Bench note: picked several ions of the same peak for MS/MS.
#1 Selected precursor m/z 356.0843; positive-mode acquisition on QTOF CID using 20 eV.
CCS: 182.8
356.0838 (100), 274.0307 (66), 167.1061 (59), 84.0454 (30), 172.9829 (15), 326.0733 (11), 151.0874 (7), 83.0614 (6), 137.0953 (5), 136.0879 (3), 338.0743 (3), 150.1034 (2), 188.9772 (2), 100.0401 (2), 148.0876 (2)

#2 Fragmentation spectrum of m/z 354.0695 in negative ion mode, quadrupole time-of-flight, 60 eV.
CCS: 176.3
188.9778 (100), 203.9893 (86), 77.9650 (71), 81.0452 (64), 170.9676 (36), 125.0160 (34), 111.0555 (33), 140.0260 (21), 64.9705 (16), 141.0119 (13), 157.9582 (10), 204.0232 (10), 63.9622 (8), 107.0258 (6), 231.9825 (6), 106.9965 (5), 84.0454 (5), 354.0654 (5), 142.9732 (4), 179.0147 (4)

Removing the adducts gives 355.0770 from 356.0843 as [M+H]+, 355.0768 from 354.0695 as [M-H]-.
Question: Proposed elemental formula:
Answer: C15H18ClN3O3S
Question: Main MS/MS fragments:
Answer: from the [M+H]+ precursor, 326.0733 C14H17ClN3O2S+, 274.0307 C11H13ClNO3S+, 172.9829 C7H6ClOS+, 151.0874 C8H11N2O+, 84.0454 C4H6NO+
Question: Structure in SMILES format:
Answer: Cc1c(Cl)cccc1S(=O)(=O)NC1CCOC1c1cnn(C)c1
